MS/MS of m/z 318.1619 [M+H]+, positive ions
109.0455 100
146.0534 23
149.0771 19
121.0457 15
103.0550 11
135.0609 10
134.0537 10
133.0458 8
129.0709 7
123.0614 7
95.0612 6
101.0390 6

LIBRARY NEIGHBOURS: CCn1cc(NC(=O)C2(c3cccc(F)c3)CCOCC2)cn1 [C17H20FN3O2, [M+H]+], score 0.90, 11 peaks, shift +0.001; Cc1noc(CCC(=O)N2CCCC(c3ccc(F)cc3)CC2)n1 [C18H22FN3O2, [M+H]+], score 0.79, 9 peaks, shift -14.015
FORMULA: C17H20FN3O2
FRAGMENTS: 149.0771 C10H10F+; 146.0534 C10H7F+; 109.0455 C7H6F+
GROUPS: amide; benzene ring; pyrazole; aryl fluoride
SMILES: O=C(NCCc1cn[nH]c1)C1(c2cccc(F)c2)CCOCC1
INSTRUMENT: Bruker timsTOF Pro 2
COLLISION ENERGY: 60 eV
CCS: 167.1
